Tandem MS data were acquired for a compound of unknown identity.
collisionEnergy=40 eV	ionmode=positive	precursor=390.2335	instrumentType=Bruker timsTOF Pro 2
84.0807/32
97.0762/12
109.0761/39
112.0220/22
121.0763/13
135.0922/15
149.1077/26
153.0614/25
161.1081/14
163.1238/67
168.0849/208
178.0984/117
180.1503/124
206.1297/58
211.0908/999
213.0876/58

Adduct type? [M+H]+
Precursor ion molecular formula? C20H32N5OS+
Any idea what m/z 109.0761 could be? C6H9N2+
Product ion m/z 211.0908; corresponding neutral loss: C10H17N3
Proposed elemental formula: C20H31N5OS
RDBE: 8
Does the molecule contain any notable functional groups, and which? urea; piperidine; pyrazole; thiazole
Please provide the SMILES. c1(CCNC(=O)N2CCC(c3cnn(CC)c3)CC2)csc(C(C)(C)C)n1
